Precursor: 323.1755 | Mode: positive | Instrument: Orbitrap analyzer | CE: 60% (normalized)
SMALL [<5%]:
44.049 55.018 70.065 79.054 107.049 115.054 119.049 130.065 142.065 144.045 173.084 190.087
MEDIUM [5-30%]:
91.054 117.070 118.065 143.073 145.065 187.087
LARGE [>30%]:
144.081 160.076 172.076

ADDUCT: [M+H]+
FORMULA: C20H22N2O2
SMILES: Cc1ccc2[nH]c(CNCCCOc3ccccc3)cc(=O)c2c1
